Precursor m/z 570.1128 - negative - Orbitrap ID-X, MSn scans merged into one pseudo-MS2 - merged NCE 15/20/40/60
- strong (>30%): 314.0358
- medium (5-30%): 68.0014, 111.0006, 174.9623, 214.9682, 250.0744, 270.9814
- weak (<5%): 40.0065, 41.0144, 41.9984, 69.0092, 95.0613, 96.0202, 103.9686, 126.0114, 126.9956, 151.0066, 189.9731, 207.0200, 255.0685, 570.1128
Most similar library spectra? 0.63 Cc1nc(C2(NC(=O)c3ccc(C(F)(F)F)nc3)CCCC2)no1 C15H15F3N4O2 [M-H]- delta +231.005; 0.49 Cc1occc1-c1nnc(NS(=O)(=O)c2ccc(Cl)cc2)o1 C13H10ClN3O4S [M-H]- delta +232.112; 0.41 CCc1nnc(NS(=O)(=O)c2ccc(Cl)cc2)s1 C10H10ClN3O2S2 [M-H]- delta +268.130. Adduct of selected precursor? [M-H]-. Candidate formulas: C18H31ClN7O6PS2 (-0.5 ppm), C27H27Cl2N5O3S (-1.9 ppm), C24H20F3N9OS2 (+2.9 ppm), C32H24F2NO3PS (+3.2 ppm), C24H30Cl2F3NO5S (+4.7 ppm); 358 CHNOPSFCl formulas within 5 ppm. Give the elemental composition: C27H27Cl2N5O3S. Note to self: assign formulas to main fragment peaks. 214.9682 C7H4ClN2O2S-, 174.9623 C6H4ClO2S-, 111.0006 C6H4Cl-. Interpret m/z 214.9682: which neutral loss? C20H22ClN3O. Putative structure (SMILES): CC(C)C(N=C(NS(=O)(=O)c1ccc(Cl)cc1)N1CC(c2ccccc2)C(c2ccc(Cl)cc2)=N1)C(N)=O.
